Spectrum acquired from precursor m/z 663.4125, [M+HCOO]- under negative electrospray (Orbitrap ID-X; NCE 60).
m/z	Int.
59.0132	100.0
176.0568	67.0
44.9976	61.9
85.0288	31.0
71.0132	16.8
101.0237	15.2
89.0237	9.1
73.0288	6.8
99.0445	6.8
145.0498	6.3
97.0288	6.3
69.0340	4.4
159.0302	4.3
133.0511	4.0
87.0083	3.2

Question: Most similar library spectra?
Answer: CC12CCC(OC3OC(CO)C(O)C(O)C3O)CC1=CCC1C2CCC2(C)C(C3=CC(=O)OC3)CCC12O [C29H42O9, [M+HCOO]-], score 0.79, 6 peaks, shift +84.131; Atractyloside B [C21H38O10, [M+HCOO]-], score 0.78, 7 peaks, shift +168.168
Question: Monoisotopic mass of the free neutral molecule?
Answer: 618.4132
Question: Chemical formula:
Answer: C36H58O8
Question: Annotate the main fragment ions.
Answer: 159.0302 C6H7O5-, 133.0511 C5H9O4-, 87.0083 C3H3O3-, 44.9976 CHO2-
Question: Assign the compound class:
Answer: Lipids and lipid-like molecules > Prenol lipids
Question: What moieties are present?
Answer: alcohol; glycoside
Question: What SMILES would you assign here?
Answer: CC1OC(OC2CCC3(C)C(CCC4(C)C3C=CC3=C5CC(C)(C)CCC5(CO)C(O)CC34C)C2(C)CO)C(O)C(O)C1O
Question: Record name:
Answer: Prosapogenin D
Question: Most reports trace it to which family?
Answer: Apiaceae
